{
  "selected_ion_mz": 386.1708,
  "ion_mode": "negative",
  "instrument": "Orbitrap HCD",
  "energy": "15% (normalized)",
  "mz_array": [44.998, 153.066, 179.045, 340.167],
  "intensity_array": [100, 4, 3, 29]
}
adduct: [M+HCOO]-
candidate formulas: C11H27N5O5S (-2.0 ppm), C16H27ClF3NO (-2.1 ppm), C13H28ClN3O5 (+2.5 ppm), C19H23N3O3 (-3.9 ppm), C11H24FN5O6 (+4.5 ppm); 22 CHNOPSFCl formulas within 5 ppm
formula: C19H23N3O3
precursor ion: C20H24N3O5-
fragments: 340.167 C19H22N3O3-, 179.045 C8H7N2O3-, 153.066 C7H9N2O2-
neutral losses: CH2O2 (formic acid from the adduct) to 340.167
smiles: c1ccc(C(=O)NCCNC(=O)N2CCCC2Cc2ccccc2)o1
